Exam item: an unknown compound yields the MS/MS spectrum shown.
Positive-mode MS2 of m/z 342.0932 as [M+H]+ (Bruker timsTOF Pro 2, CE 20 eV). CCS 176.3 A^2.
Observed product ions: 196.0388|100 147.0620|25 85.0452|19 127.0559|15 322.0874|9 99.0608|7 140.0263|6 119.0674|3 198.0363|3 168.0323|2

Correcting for [M+H]+, the parent compound comes out at 342.0932 - 1.0073 = 341.0859 Da.
Mass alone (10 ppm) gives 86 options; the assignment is C14H14ClF2N5O, error +1.3 ppm, RDBE 9.
Working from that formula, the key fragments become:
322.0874 C14H14ClFN5O+, loss of hydrogen fluoride (FH)
196.0388 C7H7ClN5+, loss of C7H8F2O
147.0620 C7H9F2O+, loss of C7H6ClN5
140.0263 C7H7ClN+, loss of C7H8F2N4O
127.0559 C7H8FO+, loss of C7H7ClFN5
119.0674 C6H9F2+, loss of C8H6ClN5O
99.0608 C6H8F+, loss of C8H7ClFN5O
85.0452 C5H6F+, loss of C9H9ClFN5O
Give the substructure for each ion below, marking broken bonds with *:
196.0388 *Nc1cc(Cl)ccc1-c1nnn[nH]1
147.0620 *C(=O)CC1CCC(F)(F)C1
119.0674 *CC1CCC(F)(F)C1
Formula C14H14ClF2N5O - structure c1(-c2ccc(Cl)cc2NC(=O)CC2CCC(F)(F)C2)nnn[nH]1.
